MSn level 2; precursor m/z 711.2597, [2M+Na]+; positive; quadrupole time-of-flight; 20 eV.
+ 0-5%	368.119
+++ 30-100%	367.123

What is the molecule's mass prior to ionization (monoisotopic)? 344.1348
Based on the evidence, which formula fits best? C16H19F3N2O3
